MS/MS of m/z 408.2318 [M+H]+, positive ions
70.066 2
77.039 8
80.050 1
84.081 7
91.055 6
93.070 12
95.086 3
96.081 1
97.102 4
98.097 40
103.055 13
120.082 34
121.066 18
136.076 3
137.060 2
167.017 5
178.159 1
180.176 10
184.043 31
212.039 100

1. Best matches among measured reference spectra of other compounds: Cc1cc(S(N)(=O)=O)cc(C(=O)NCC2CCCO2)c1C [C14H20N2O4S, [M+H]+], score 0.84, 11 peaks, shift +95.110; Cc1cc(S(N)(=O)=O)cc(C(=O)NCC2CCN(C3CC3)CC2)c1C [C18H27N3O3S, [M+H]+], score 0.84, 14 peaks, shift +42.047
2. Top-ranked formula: C21H33N3O3S
3. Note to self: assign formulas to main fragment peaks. 212.039 C9H10NO3S+, 120.082 C8H10N+, 98.097 C6H12N+
4. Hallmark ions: 84.081 = tetrahydropyridinium (piperidine type); 77.039 = phenyl
5. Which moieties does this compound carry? amide; tertiary amine; sulfonamide; benzene ring; piperidine
6. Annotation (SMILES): Cc1cc(S(N)(=O)=O)cc(C(=O)NC2CCN(CC3CCCCC3)CC2)c1C
7. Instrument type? Bruker timsTOF Pro 2
8. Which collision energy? 60 eV
9. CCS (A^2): 209.5
